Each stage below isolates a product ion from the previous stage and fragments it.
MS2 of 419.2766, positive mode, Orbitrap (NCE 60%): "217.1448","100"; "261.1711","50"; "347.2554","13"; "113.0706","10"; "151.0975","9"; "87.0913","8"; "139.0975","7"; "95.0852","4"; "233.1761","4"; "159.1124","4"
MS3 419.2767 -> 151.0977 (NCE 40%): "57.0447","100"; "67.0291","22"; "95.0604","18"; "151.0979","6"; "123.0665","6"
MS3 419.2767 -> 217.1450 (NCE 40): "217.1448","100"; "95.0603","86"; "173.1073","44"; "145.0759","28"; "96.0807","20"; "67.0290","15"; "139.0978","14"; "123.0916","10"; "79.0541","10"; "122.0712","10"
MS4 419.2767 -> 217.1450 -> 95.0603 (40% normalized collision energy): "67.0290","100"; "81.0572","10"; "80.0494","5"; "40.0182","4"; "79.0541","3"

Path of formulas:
C21H35N6O3+ -(C14H24N2O3)-> C7H11N4+
C21H35N6O3+ -(C9H18N2O3)-> C12H17N4+ -(C7H10N2)-> C5H7N2+
Ionized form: [M+H]+. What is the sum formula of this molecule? C21H34N6O3. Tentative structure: C1CN(C(=O)CCC2CCCN(c3cc(NCC)ncn3)C2)CCN1C(=O)OCC. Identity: ethyl 4-(3-{1-[6-(ethylamino)pyrimidin-4-yl]piperidin-3-yl}propanoyl)piperazine-1-carboxylate.
